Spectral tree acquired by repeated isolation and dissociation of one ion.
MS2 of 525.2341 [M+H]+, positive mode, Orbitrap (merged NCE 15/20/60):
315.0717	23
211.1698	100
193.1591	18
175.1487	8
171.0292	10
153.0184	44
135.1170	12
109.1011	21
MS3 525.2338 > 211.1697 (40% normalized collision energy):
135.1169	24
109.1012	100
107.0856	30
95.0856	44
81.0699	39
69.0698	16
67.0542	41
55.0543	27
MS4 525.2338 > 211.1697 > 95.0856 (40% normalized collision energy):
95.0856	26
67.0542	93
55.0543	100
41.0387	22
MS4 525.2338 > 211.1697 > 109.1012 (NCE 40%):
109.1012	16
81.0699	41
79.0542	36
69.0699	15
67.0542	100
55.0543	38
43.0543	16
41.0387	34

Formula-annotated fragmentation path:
C26H37O11+ -(C13H14O9)-> C13H23O2+ -(C6H12O2)-> C7H11+
C26H37O11+ -(C13H14O9)-> C13H23O2+ -(C5H10O2)-> C8H13+
formula: C26H36O11
smiles: CC1=CC(=O)CC(C)(C)C1CCC(C)OC1OC(COC(=O)c2cc(O)c(O)c(O)c2)C(O)C(O)C1O
